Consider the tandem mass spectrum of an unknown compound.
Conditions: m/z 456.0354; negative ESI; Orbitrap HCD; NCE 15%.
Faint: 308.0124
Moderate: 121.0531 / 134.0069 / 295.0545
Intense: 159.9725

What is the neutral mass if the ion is [M-H]-? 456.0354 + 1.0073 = 457.0427 Da.
Mass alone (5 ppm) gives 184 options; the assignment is C22H17Cl2N3O2S, error +1.8 ppm, RDBE 15.
Reading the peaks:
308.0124 C14H10Cl2N2O2-, loss of C8H6NS
295.0545 C16H11N2O2S-, loss of C6H5Cl2N
159.9725 C6H4Cl2N-, loss of C16H12N2O2S
134.0069 C7H4NS-, loss of C15H12Cl2N2O2
Which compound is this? diflapolin, C22H17Cl2N3O2S, SMILES Cc1cc(OCc2nc3ccccc3s2)ccc1NC(=O)Nc1ccc(Cl)c(Cl)c1.
